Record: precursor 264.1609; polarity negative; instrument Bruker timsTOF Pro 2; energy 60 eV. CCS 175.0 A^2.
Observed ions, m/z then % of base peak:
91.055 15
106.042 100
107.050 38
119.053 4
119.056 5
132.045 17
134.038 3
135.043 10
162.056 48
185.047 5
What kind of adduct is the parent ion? [M-H]-
MolecularFormula: C15H23NO3
Which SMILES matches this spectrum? CCC(CC)C(O)CNC(=O)c1ccc(C)c(O)c1
